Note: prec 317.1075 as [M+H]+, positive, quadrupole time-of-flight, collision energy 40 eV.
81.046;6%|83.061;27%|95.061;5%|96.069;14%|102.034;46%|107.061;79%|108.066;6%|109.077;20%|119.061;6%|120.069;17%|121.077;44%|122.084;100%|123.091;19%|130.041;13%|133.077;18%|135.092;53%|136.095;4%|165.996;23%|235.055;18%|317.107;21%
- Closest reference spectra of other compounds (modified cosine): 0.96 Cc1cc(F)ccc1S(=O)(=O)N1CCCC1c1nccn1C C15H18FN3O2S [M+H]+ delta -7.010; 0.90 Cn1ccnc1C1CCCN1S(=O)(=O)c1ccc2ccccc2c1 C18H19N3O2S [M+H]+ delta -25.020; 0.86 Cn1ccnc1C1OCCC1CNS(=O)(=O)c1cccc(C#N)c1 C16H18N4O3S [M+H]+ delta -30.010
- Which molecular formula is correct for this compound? C15H16N4O2S
- Fragmentation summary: 135.092 C8H11N2+; 122.084 C7H10N2+; 107.061 C6H7N2+
- In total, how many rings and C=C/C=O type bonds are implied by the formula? 10
- Identify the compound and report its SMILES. Cn1ccnc1C1CCCN1S(=O)(=O)c1cccc(C#N)c1
